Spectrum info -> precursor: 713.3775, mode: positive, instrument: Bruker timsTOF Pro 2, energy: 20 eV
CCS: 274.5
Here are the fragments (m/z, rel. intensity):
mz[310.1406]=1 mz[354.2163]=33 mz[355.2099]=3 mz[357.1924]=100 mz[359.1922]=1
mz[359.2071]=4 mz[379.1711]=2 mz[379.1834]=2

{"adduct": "[2M+H]+", "formula": "C19H24N4O3", "fragments": "357.1924 C19H25N4O3+"}
